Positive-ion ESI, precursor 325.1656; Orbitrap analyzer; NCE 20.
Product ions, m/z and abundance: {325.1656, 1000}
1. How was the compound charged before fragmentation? [M+H]+
2. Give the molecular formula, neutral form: C18H20N4O2
3. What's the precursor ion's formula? C18H21N4O2+
